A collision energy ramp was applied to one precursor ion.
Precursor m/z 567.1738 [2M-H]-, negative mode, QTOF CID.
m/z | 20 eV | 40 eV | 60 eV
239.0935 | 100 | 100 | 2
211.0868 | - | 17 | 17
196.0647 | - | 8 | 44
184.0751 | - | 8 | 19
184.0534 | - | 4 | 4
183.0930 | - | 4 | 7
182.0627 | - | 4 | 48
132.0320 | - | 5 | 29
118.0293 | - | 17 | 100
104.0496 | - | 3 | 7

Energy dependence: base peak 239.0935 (C13H11N4O-) at low CE -> 118.0293 (C7H4NO-) at high CE.
Exercise: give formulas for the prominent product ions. 239.0935 C13H11N4O-; 118.0293 C7H4NO-. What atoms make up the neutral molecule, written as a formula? C14H12N4O3. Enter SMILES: Cn1nncc1C=C(CC(=O)O)c1nc2ccccc2o1.
